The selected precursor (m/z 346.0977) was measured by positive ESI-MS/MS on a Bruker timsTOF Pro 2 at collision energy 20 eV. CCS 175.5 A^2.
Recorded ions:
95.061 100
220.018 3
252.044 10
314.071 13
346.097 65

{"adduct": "[M+H]+", "candidate_formulas": "C15H15N5O3S (+2.5 ppm), C11H20FNO8S (+3.1 ppm), C21H16NO2P (-4.2 ppm); 87 CHNOPSFCl formulas within 10 ppm", "formula": "C15H15N5O3S", "neutral_losses": "CH4O (methanol) to 314.071", "rdbe": "11", "smiles": "COC(=O)c1cc(C)nc2nc(SCCc3cn[nH]c3)[nH]c(=O)c12"}
